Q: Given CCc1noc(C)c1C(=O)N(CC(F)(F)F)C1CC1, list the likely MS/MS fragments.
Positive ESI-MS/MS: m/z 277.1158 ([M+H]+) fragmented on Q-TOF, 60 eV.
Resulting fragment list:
# +++ (30-100%)
68.050 [C4H6N+]; 96.044 [C5H6NO+]
# ++ (5-30%)
68.014; 69.034 [C4H5O+]; 77.038; 80.051; 82.065 [C5H8N+]; 83.010 [C2H2F3+]; 98.061 [C5H8NO+]; 110.022 [C3H3F3N+]; 110.060 [C6H8NO+]; 138.054 [C5H7F3N+]
CCS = 155.1
